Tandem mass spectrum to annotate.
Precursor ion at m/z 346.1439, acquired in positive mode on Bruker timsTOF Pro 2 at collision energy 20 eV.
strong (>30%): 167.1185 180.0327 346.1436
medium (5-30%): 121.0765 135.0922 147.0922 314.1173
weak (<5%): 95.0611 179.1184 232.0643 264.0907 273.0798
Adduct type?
[M+H]+
Elemental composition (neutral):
C17H20ClN5O
Give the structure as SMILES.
COCC1CN(c2ncc(Cl)c(C)c2C#N)CC1c1cnn(C)c1
